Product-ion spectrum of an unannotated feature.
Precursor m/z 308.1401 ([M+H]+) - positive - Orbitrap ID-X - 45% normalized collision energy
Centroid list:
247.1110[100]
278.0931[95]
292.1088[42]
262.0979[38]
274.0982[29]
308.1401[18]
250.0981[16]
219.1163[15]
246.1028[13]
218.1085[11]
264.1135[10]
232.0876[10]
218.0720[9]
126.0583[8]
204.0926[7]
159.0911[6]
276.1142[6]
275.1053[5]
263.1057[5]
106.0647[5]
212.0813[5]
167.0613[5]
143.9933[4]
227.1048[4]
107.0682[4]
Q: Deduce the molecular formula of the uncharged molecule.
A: C15H18FN3O3
Q: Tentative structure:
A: CCc1ncnc(Nc2cc(OC)c(OC)c(OC)c2)c1F
